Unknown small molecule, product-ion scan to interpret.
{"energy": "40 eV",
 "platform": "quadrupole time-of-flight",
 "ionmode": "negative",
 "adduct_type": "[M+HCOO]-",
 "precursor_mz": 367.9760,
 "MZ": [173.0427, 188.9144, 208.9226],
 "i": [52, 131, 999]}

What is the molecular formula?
C11H9BrF3NO2
Translate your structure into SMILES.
O1CCC(NC(=O)c2c(F)cc(Br)c(F)c2F)C1
